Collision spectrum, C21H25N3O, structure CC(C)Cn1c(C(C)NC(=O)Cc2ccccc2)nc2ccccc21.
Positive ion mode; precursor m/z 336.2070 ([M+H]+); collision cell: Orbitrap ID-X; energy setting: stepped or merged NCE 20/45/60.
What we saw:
peak_mz <- c(55.0541, 57.0697, 91.0540, 119.0601, 145.0758, 146.0836, 146.0963, 147.0914, 159.0915, 162.1150, 175.1230, 201.1385, 218.1653, 240.1498, 280.1449, 336.2074)
int <- c(3, 6, 11, 5, 99, 3, 6, 2, 14, 2, 4, 100, 2, 3, 5, 93)
ann <- c("C4H7+", "C4H9+", "C7H7+", "C7H7N2+", "C9H9N2+", "C9H10N2+", "C10H12N+", "C9H11N2+", "C10H11N2+", NA, "C11H15N2+", "C13H17N2+", "C13H20N3+", "C15H18N3+", "C17H18N3O+", "C21H26N3O+")
